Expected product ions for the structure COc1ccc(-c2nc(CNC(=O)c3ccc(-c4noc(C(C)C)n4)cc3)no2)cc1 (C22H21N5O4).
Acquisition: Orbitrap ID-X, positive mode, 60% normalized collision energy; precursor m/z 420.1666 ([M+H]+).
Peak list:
41.038 / 22, 43.054 / 39, 71.049 / 37, 117.044 / 32, 135.043 / 122, 145.039 / 230, 146.023 / 184, 159.067 / 27, 187.086 / 39, 195.065 / 38, 215.081 / 1000
